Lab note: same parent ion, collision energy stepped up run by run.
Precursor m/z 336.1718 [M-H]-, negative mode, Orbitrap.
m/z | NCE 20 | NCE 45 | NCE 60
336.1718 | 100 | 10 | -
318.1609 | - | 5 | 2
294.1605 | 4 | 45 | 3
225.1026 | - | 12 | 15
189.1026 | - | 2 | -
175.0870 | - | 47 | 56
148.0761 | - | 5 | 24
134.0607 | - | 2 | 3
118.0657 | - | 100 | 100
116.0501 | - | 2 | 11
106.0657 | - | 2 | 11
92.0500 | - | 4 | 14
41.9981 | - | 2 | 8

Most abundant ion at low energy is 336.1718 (C20H22N3O2-); at high energy it is 118.0657 (C8H8N-).
Which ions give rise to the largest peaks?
294.1605 C18H20N3O-; 225.1026 C14H13N2O-; 175.0870 C10H11N2O-; 148.0761 C9H10NO-; 118.0657 C8H8N-; 116.0501 C8H6N-; 106.0657 C7H8N-; 92.0500 C6H6N-
Formula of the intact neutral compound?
C20H23N3O2
Assigned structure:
CC(=O)Nc1cc(C(=O)N2CCN(c3ccccc3)CC2)ccc1C
